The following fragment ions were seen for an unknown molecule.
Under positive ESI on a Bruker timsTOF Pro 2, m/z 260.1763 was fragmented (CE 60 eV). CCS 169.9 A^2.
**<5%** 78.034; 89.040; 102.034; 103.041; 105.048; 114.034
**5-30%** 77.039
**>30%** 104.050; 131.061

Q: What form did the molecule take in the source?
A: [M+H]+
Q: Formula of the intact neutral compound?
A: C15H21N3O
Q: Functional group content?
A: alcohol; secondary amine; benzene ring; imidazole
Q: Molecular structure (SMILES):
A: OCC1CCC(NCc2ccc3[nH]cnc3c2)CC1
